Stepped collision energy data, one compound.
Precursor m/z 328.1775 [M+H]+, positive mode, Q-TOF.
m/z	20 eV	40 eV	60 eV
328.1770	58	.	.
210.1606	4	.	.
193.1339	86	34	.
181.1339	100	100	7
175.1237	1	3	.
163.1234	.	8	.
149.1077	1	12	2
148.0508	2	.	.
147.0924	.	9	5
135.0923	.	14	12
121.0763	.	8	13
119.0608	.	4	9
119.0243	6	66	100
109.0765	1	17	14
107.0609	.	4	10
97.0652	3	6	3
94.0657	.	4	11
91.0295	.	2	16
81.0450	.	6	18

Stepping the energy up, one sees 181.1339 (C10H17N2O+) lose its lead to 119.0243 (C6H3N2O+).
1. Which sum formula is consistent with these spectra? C17H21N5O2
2. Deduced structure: CCn1nccc1C1OCCCC1CNC(=O)c1c[nH]c(C#N)c1
